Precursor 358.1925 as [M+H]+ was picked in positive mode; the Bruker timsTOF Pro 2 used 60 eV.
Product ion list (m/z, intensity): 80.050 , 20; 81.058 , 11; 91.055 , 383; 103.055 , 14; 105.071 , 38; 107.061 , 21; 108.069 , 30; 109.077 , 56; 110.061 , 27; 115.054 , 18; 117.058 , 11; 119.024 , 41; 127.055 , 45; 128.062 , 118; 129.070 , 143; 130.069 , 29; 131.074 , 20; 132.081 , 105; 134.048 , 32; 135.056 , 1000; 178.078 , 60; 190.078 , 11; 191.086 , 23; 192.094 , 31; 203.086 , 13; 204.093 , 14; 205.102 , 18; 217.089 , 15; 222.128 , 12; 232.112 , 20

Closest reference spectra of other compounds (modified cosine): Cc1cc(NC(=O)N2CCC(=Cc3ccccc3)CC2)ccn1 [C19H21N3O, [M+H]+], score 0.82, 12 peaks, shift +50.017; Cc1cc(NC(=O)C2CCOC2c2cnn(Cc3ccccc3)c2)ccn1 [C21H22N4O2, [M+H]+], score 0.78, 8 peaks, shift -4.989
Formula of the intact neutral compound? C23H23N3O
Proposed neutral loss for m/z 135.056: C16H17N
Identify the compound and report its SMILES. c1(CC2c3ccccc3CCN2C(=O)Nc2ccnc(C)c2)ccccc1
Compound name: 1-benzyl-N-(2-methylpyridin-4-yl)-1,2,3,4-tetrahydroisoquinoline-2-carboxamide
